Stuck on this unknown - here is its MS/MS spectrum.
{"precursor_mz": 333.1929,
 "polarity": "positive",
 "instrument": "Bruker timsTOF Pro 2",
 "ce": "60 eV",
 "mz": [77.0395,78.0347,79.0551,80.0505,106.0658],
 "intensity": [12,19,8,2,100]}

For [M+H]+ the neutral molecule weighs 333.1929 - 1.0073 = 332.1856.
Of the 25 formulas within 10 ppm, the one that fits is C17H24N4O3 (+2.4 ppm, RDBE 8).
Candidate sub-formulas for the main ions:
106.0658 C7H8N+, loss of C10H17N3O3
78.0347 C5H4N+, loss of C12H21N3O3
77.0395 C6H5+, loss of C11H20N4O3
Fragment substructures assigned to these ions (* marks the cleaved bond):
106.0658 *c1ncccc1CC
78.0347 *c1cccnc1*
The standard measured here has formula C17H24N4O3 and structure c1cnc(C(=O)N2CCC3C(C2)NC(=O)N3CCOC)c(CC)c1.
